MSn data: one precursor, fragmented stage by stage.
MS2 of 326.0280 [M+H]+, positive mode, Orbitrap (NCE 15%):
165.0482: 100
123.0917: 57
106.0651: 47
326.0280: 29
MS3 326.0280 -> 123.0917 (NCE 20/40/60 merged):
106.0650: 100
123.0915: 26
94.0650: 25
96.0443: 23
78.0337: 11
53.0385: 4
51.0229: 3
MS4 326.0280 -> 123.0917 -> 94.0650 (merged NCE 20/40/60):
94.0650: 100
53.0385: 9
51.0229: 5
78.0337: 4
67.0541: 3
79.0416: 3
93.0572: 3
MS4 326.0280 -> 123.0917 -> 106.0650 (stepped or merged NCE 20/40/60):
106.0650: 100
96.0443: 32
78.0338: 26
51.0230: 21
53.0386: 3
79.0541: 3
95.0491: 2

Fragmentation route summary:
C14H14Cl2N3S+ -(C7H3Cl2NS)-> C7H11N2+ -(CH3N)-> C6H8N+
C14H14Cl2N3S+ -(C7H3Cl2NS)-> C7H11N2+ -(H3N)-> C7H8N+
FORMULA: C14H13Cl2N3S
SMILES: S=C(NCCc1ccccn1)Nc1ccc(Cl)c(Cl)c1
